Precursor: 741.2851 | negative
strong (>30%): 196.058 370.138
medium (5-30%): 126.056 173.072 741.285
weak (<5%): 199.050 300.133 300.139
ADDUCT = [2M-H]-
FORMULA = C17H20F3N3O3
SMILES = CC(C)C(NC(=O)NCc1cc(=O)[nH]c2ccccc12)C(O)C(F)(F)F
INSTRUMENT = Bruker timsTOF Pro 2
COLLISION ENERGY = 20/40/60 eV combined
CCS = 248.6
